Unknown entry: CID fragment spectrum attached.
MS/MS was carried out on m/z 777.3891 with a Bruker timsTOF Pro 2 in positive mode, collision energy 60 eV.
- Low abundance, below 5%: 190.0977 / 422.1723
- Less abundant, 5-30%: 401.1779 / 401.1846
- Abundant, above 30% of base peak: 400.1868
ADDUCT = [2M+Na]+
FORMULA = C24H27NO3
SMILES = O=C(O)C1CCC(CC(=O)N2Cc3ccccc3CC2c2ccccc2)CC1
